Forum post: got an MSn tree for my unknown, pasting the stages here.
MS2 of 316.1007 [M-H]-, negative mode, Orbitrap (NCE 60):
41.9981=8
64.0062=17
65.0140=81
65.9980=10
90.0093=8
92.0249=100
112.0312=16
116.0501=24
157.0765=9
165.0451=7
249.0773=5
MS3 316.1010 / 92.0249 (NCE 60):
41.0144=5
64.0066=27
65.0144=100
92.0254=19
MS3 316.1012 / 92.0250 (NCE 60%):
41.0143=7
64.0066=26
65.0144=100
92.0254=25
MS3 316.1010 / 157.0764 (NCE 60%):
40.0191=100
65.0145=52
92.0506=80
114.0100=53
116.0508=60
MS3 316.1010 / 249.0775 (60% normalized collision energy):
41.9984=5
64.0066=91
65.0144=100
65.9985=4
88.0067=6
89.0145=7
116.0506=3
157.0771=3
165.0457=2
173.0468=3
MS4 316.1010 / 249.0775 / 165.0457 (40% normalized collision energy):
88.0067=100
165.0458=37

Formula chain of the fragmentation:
C15H12F2N5O-, minus C11H10F2N2O gives C4H2N3-
C15H12F2N5O-, minus C11H10F2N2O gives C4H2N3-
C15H12F2N5O-, minus C5H3F2N3O gives C10H9N2-
C15H12F2N5O-, minus CH3F2N gives C14H9N4O-, minus C3H4N2O gives C11H5N2-
What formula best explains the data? C15H13F2N5O
Structure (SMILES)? Cc1nn(-c2ccccc2)cc1C(=O)Nc1cnn(C(F)F)c1
